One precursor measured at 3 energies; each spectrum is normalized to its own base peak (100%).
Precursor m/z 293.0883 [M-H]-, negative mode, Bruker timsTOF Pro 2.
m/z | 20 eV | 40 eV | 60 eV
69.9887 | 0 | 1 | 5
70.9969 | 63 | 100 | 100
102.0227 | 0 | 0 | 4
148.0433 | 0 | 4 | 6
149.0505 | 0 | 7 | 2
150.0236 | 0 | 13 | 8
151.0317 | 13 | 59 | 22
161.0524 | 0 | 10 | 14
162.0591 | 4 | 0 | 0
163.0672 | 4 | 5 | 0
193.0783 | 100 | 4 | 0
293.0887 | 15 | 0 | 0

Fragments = 193.0783 C10H10FN2O-, 161.0524 C9H6FN2-, 151.0317 C7H4FN2O-, 150.0236 C7H3FN2O-
Formula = C13H15FN4OS
Smiles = Cc1nnsc1C(=O)Nc1ccc(F)cc1NC(C)C
